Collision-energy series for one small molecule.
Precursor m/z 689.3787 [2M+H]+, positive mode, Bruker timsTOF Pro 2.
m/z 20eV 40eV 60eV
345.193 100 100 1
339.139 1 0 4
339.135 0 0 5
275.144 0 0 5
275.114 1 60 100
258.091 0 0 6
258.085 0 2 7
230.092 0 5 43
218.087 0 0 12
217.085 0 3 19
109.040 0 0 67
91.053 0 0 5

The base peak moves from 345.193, C18H25N4O3+, at the lowest energy to 275.114, C13H15N4O3+, at the highest.
Fragment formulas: 345.193 C18H25N4O3+, 275.114 C13H15N4O3+, 230.092 C12H12N3O2+, 109.040 C5H5N2O+. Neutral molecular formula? C18H24N4O3. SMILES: CC(C)C(C)NC(=O)COc1ccc(NC(=O)c2cnn(C)c2)cc1.
